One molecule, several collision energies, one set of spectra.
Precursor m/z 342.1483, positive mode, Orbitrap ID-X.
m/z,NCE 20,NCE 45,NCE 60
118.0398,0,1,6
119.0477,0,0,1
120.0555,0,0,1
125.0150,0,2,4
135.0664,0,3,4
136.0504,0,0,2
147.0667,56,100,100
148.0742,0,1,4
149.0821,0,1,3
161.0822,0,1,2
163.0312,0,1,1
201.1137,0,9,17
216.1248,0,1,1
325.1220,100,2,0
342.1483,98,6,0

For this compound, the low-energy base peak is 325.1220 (C18H18ClN4+) and the high-energy base peak is 147.0667 (C7H7N4+).
{"adduct": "[M+H]+", "fragments": "325.1220 C18H18ClN4+, 201.1137 C11H13N4+, 147.0667 C7H7N4+", "formula": "C18H20ClN5", "class": "Piperidines / Benzylpiperidines", "smiles": "NC1(Cc2ccc(Cl)cc2)CCN(c2ncnc3[nH]ccc23)CC1"}
